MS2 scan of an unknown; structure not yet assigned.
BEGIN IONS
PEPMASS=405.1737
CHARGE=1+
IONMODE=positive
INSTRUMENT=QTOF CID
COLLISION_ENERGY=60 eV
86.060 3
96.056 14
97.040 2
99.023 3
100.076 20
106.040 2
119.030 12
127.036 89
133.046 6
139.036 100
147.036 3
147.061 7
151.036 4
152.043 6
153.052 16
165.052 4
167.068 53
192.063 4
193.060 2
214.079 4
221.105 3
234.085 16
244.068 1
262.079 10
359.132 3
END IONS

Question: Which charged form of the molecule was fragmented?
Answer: [M+H]+
Question: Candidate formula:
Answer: C20H22F2N4O3
Question: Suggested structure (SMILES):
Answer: O=C(Cn1ccc(NC(=O)C2(c3ccc(F)cc3F)CCC2)n1)N1CCOCC1
